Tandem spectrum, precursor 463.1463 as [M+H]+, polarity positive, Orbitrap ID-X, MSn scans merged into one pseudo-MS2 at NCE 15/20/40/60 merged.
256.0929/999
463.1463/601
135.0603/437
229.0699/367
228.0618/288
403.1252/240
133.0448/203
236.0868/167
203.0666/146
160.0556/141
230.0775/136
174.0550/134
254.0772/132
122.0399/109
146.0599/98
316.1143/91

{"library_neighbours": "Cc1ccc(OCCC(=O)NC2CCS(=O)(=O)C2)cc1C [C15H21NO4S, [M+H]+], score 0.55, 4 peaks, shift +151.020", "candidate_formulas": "C26H20F2N2O4 (-0.2 ppm), C13H28ClFN8O3S2 (-1.8 ppm), C29H19F5 (-3.6 ppm), C37H18 (-4.0 ppm); 163 CHNOPSFCl formulas within 5 ppm", "formula": "C26H20F2N2O4", "smiles": "COC(=O)C1NC(c2ccc(F)cc2)(c2ccc(F)cc2)C2C(=O)N(c3ccccc3)C(=O)C12"}
